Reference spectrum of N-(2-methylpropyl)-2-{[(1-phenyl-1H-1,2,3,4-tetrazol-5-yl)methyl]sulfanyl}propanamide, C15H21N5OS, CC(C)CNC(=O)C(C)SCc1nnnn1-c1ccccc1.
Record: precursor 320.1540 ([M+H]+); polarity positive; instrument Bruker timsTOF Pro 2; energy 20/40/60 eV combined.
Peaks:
strong (>30%): 86.0971 [C5H12N+] 131.0609 163.0333 174.0950 [C8H16NOS+] 247.0653 [C11H11N4OS+]
medium (5-30%): 77.0391 [C6H5+] 104.0500 119.0610 133.0761 160.0796 [C7H14NOS+] 219.0669 320.1541 [C15H22N5OS+]
CCS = 177.8
